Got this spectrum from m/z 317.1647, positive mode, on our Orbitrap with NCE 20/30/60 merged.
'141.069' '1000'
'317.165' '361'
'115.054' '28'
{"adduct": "[M+H]+", "neutral_mass": "316.1576", "formula": "C21H20N2O", "fragments": "141.069 C11H9+", "rdbe": "13", "smiles": "OCCCc1nc2ccccc2n1Cc1cccc2ccccc12"}
